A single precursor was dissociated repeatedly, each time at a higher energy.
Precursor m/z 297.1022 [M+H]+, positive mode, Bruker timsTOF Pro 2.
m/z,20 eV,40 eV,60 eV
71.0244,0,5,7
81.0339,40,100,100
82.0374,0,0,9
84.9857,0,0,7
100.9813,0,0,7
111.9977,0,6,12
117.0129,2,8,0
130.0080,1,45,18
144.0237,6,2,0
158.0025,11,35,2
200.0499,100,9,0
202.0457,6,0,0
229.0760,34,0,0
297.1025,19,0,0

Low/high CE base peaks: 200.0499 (C7H10N3O2S+) / 81.0339 (C5H5O+).
Q: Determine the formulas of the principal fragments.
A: 229.0760 C8H13N4O2S+; 200.0499 C7H10N3O2S+; 158.0025 C4H4N3O2S+; 130.0080 C3H4N3OS+; 111.9977 C3H2N3S+; 81.0339 C5H5O+
Q: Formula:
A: C12H16N4O3S
Q: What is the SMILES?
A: CCCn1c(O)nnc1SCC(=O)NCc1ccco1
